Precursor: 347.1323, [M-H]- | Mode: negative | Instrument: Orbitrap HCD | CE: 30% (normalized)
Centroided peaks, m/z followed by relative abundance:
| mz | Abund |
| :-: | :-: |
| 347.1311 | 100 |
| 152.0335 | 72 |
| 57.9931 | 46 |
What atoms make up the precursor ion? C17H17F2N4O2-. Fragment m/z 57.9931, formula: CNO2-. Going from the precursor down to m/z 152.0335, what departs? C12H13F2. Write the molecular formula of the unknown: C17H18F2N4O2. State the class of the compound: Pyrimidines and pyrimidine derivatives. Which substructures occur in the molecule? amide, benzene ring, pyrimidine. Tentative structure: O=C(NO)c1cnc(NC2(c3ccccc3)CCC(F)(F)CC2)nc1.
